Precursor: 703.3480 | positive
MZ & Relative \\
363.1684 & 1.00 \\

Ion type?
[2M+Na]+
Anyone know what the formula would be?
C20H24N2O3
Which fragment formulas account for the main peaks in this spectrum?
363.1684 C20H24N2NaO3+
Instrument:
Bruker timsTOF Pro 2
Which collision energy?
20 eV
Collision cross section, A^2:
268.7
